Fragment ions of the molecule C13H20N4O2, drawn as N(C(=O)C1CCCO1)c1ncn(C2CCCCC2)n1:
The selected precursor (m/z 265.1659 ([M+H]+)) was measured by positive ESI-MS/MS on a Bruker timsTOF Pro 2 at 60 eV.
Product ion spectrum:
111.0305 11 C3H3N4O+
95.0358 14 C3H3N4+
85.0512 100 C2H5N4+
83.0859 3 C6H11+
71.0494 41 C4H7O+
CCS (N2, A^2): 165.4
